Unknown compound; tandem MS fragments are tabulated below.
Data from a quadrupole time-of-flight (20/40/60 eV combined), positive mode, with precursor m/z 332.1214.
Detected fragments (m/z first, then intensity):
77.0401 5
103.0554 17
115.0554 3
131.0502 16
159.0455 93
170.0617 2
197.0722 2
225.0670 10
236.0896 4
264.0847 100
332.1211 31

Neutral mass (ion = [M+H]+): 332.1214 - 1.0073 = 331.1141 Da.
Accurate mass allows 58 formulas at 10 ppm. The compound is C17H15F2N3O2 (+2.7 ppm, 11 rings plus double bonds).
Explained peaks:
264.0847 C14H12F2NO2+, loss of C3H4N2
236.0896 C13H12F2NO+, loss of C4H4N2O
225.0670 C13H9N2O2+, loss of C4H7F2N
159.0455 C10H7O2+, loss of C7H9F2N3
Explained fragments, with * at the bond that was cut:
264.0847 *Cc1c(C(=O)N2CC(F)C(F)C2)oc2ccccc12
225.0670 *C(=O)c1oc2ccccc2c1Cn1cccn1
159.0455 *Cc1c(C(*)=O)oc2ccccc12
Note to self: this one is O=C(c1oc2ccccc2c1Cn1cccn1)N1CC(F)C(F)C1, C17H15F2N3O2.
Note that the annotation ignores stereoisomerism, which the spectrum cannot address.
